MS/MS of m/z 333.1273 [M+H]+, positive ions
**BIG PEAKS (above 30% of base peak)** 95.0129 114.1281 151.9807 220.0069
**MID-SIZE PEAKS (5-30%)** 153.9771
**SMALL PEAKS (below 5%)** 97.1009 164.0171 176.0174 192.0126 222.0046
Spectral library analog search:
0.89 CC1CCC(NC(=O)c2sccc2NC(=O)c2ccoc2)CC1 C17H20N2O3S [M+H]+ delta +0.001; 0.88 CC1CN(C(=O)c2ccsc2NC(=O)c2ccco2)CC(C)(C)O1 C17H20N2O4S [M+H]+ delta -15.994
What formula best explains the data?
C17H20N2O3S
Best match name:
N-[2-(azocane-1-carbonyl)thiophen-3-yl]furan-3-carboxamide
Putative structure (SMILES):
O=C(Nc1ccsc1C(=O)N1CCCCCCC1)c1ccoc1
Instrument:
Bruker timsTOF Pro 2
Which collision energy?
40 eV
CCS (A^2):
175.4
